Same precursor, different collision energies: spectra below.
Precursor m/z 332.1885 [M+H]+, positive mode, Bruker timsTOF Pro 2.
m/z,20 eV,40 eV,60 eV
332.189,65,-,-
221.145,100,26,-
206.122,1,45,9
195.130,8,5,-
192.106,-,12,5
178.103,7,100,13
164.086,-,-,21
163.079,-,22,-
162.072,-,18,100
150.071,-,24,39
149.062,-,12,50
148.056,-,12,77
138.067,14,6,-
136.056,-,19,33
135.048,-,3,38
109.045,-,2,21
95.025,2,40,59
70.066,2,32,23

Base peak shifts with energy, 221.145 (C13H18FN2+) first, then 162.072 (C10H9FN+) at the top of the ramp.
1. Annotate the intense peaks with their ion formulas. 221.145 C13H18FN2+; 206.122 C12H15FN2+; 192.106 C11H13FN2+; 178.103 C11H13FN+; 164.086 C10H11FN+; 163.079 C10H10FN+; 162.072 C10H9FN+; 150.071 C9H9FN+
2. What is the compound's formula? C17H22FN5O
3. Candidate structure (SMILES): CC(NC(=O)c1cc[nH]n1)c1cc(F)ccc1N1CCN(C)CC1
